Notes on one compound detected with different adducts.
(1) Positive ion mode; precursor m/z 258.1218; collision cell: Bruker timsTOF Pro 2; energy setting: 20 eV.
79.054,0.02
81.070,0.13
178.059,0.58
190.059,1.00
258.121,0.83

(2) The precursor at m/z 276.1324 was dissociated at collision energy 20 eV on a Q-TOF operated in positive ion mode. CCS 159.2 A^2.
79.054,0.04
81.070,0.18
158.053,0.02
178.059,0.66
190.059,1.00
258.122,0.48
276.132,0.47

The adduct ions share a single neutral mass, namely 275.1251 from 258.1218 as [M+H-H2O]+; 275.1251 from 276.1324 as [M+H]+.
- what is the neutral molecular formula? C12H16F3N3O
- Give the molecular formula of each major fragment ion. from the [M+H-H2O]+ precursor, 190.059 C7H7F3N3+, 178.059 C6H7F3N3+, 81.070 C6H9+
- Tentative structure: Cc1cc(C(F)(F)F)nc(NCC2(CO)CCC2)n1
